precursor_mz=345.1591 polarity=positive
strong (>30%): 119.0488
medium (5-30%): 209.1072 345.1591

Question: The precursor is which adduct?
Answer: [M+H]+
Question: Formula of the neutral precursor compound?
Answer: C22H20N2O2
Question: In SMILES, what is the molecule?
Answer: Cc1ccccc1C(=O)Nc1ccccc1NC(=O)c1ccccc1C
Question: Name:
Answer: 2-methyl-N-{2-[(2-methylbenzoyl)amino]phenyl}benzamide
Question: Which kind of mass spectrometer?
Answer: Orbitrap ID-X
Question: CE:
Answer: 15% (normalized)
